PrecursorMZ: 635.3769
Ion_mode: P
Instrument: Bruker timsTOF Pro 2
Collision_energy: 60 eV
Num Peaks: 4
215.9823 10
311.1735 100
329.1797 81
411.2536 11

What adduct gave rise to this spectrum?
[2M+Na]+
Determine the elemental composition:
C17H26N2O3
